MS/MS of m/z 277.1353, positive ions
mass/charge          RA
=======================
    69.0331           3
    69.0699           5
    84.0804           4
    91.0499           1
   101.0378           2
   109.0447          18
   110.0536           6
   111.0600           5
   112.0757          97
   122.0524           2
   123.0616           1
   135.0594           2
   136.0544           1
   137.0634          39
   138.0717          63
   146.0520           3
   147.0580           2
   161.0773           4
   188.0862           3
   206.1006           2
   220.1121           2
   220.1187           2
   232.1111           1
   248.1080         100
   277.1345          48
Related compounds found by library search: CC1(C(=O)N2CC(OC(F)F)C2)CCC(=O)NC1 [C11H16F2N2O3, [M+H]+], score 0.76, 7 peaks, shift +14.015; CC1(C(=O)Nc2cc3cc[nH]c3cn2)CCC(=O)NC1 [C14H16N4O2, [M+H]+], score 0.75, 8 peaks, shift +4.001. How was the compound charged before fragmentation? [M+H-H2O]+. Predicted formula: C15H19FN2O3. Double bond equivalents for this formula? 7. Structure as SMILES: CC1(C(=O)NCc2ccc(CO)c(F)c2)CCC(=O)NC1. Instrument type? Bruker timsTOF Pro 2. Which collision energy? 20/40/60 eV combined. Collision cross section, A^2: 172.1.
